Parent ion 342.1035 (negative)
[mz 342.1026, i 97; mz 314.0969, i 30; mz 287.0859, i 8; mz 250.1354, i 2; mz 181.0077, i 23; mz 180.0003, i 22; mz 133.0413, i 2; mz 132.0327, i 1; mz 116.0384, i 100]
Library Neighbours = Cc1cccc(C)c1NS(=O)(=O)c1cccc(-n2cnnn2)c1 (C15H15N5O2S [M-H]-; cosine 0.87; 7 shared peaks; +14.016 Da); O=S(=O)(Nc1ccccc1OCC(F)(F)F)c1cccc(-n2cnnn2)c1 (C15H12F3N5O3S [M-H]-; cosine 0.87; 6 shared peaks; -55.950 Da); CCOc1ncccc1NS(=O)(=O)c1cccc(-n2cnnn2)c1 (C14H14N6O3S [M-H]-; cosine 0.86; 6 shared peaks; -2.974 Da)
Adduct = [M-H]-
Formula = C16H17N5O2S
Smiles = CCc1cccc(C)c1NS(=O)(=O)c1cccc(-n2cnnn2)c1
Instrument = Bruker timsTOF Pro 2
Collision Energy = 20 eV
Ccs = 174.6
